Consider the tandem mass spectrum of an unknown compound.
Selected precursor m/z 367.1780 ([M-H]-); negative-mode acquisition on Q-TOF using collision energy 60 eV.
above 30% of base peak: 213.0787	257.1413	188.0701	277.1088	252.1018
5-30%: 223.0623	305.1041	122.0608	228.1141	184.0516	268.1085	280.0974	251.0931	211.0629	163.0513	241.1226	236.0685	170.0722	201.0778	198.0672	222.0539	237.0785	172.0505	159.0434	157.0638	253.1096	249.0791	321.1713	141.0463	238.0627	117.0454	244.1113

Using [M-H]-, the arithmetic 367.1780 + 1.0073 gives 368.1853 Da for M.
10 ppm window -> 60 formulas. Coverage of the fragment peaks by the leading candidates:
C20H24N4O3 +1.2 ppm, 96%
C18H29N2O4P -3.3 ppm, 90%
C18H21FN8 -5.6 ppm, 91%
The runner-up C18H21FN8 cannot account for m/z 268.1085, which C20H24N4O3 explains as C15H14N3O2-.
Best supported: C20H24N4O3, mass error +1.2 ppm, RDBE 11.
With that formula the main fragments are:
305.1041 C17H13N4O2-, loss of C3H10O
277.1088 C16H13N4O-, loss of C4H10O2
257.1413 C14H17N4O-, loss of C6H6O2
228.1141 C13H14N3O-, loss of C7H9NO2
223.0623 C12H7N4O-, loss of C8H16O2
213.0787 C11H9N4O-, loss of C9H14O2
122.0608 C7H8NO-, loss of C13H15N3O2
Record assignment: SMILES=NC(=O)c1ccc(NC(=O)c2coc(CC3CC3)n2)cc1N1CCCCC1; formula=C20H24N4O3
